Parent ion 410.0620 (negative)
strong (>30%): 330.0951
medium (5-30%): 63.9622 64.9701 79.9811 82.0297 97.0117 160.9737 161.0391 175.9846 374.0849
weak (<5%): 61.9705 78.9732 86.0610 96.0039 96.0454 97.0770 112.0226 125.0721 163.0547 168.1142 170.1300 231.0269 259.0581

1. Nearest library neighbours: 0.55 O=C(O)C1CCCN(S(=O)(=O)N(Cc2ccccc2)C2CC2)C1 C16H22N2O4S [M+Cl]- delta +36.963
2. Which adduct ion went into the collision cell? [M+Cl]-
3. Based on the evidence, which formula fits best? C14H21N3O5S2
4. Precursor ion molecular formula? C14H21ClN3O5S2-
5. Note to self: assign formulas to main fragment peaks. 374.0849 C14H20N3O5S2-; 330.0951 C13H20N3O3S2-; 175.9846 C5H6NO2S2-; 160.9737 C5H5O2S2-; 97.0117 C5H5S-; 79.9811 H2NO2S-; 64.9701 HO2S-; 63.9622 O2S-
6. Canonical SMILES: CCNC(=O)CN1CCN(S(=O)(=O)c2cc(C(=O)O)sc2C)CC1
7. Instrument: Orbitrap ID-X, MSn scans merged into one pseudo-MS2
8. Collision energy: stepped or merged NCE 15/20/40/60
